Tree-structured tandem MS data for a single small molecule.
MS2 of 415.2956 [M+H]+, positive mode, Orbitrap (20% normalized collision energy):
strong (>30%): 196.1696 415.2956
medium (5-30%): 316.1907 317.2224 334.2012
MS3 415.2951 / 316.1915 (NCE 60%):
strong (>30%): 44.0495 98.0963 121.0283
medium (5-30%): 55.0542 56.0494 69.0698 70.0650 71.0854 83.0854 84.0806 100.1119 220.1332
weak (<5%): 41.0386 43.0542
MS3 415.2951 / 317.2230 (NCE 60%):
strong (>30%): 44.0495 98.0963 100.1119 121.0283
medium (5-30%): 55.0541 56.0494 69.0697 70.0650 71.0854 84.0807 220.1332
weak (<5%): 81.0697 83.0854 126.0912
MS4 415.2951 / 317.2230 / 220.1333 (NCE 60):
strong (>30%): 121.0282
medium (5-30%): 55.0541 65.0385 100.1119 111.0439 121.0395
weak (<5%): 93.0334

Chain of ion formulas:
C25H39N2O3+, minus C6H13N gives C19H26NO3+
C25H39N2O3+, minus C6H10O gives C19H29N2O2+, minus C6H11N gives C13H18NO2+
{"formula": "C25H38N2O3", "smiles": "C1CCC(COc2ccc(C(=O)N3CCC(C)CC3)cc2)CN1C(=O)C(CC)CC", "name": "2-ETHYL-1-(3-{[4-(4-METHYLPIPERIDINE-1-CARBONYL)PHENOXY]METHYL}PIPERIDIN-1-YL)BUTAN-1-ONE"}
